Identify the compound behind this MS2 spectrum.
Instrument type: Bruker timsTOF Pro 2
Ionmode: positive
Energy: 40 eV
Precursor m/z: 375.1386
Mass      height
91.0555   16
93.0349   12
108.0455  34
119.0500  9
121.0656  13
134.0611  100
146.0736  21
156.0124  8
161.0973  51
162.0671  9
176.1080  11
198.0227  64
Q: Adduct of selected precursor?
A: [M+H]+
Q: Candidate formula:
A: C19H22N2O4S
Q: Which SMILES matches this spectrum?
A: COc1ccccc1C1CCN(S(=O)(=O)c2ccc(NC(C)=O)cc2)C1
